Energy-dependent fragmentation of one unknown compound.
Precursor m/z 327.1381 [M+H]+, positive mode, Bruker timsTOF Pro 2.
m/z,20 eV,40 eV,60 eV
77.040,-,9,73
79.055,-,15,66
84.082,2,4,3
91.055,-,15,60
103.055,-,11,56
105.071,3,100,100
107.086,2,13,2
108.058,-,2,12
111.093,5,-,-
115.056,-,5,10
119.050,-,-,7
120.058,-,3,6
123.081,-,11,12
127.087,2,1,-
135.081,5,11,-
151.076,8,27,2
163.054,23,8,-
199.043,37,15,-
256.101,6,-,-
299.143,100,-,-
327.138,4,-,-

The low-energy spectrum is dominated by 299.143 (C14H23N2O3S+), the high-energy spectrum by 105.071 (C8H9+).
Fragments: 299.143 C14H23N2O3S+, 199.043 C9H11O3S+, 135.081 C9H11O+, 123.081 C8H11O+, 115.056 C9H7+, 107.086 C8H11+, 105.071 C8H9+, 103.055 C8H7+
Formula: C15H22N2O4S
Smiles: C1CCNC(=O)C(C)N1S(=O)(=O)c1c(C)cc(C)cc1OC
